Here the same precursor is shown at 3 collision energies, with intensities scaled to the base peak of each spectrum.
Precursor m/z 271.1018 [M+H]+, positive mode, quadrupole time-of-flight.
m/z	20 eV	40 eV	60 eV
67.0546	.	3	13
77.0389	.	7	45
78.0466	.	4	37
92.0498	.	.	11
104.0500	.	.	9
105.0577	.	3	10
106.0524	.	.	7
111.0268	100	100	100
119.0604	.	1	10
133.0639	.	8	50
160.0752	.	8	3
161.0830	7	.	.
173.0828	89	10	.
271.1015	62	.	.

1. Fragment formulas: 173.0828 C9H9N4+, 111.0268 C6H7S+, 92.0498 C6H6N+, 78.0466 C6H6+, 77.0389 C6H5+
2. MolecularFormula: C14H14N4S
3. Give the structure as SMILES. Cc1ccc(CNc2cccc(-c3nnc[nH]3)c2)s1
